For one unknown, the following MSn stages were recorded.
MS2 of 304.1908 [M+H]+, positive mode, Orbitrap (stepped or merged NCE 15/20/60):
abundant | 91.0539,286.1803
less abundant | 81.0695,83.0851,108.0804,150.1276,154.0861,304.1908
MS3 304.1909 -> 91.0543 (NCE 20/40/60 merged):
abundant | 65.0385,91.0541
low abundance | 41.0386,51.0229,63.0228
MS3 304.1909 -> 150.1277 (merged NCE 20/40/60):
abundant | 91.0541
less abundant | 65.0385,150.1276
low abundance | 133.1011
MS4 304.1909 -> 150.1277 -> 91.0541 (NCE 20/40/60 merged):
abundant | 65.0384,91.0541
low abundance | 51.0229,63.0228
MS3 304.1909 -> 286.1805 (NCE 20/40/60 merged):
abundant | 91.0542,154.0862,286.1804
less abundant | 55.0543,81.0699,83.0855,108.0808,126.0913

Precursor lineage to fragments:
C18H26NO3+ -(C11H19NO3)-> C7H7+
C18H26NO3+ -(C8H10O3)-> C10H16N+ -(C3H9N)-> C7H7+
C18H26NO3+ -(H2O)-> C18H24NO2+
1. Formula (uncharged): C18H25NO3
2. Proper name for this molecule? 2-[(4-phenylbutan-2-yl)carbamoyl]cyclohexanecarboxylic acid
3. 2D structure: CC(CCc1ccccc1)NC(=O)C1CCCCC1C(=O)O
